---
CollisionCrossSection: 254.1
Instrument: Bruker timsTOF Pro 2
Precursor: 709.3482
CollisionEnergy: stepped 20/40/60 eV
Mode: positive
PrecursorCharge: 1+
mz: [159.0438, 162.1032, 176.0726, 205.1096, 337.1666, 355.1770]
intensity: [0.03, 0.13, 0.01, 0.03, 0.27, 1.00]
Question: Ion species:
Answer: [2M+H]+
Question: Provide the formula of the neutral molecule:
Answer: C19H22N4O3
Question: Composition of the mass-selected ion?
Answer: C38H45N8O6+
Question: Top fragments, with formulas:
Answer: 355.1770 C19H23N4O3+; 337.1666 C19H21N4O2+; 162.1032 C9H12N3+
Question: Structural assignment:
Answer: Cc1cccc2cc(C(=O)NCC3CC(c4nncn4C)CC3O)oc12
